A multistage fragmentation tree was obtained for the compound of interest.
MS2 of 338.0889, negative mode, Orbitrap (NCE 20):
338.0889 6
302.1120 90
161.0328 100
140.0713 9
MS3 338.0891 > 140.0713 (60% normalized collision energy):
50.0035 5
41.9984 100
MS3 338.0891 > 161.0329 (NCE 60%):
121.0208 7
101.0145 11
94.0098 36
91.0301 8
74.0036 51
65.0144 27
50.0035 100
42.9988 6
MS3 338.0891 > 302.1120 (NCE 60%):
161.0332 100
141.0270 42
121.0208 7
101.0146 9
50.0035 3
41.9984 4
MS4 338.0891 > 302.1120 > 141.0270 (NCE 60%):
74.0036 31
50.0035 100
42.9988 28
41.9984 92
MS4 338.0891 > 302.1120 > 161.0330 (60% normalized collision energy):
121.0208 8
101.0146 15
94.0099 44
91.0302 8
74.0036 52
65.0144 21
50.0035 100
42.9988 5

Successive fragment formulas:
C13H16ClF3N3O2- -(C6H6ClF3N2)-> C7H10NO2-
C13H16ClF3N3O2- -(C7H12ClNO2)-> C6H4F3N2-
C13H16ClF3N3O2- -(ClH)-> C13H15F3N3O2- -(C7H12FNO2)-> C6H3F2N2-
C13H16ClF3N3O2- -(ClH)-> C13H15F3N3O2- -(C7H11NO2)-> C6H4F3N2-
ADDUCT: [M+Cl]-
FORMULA: C13H16F3N3O2
SMILES: O=C(Nc1ccc(C(F)(F)F)nc1)NC1(CO)CCCC1
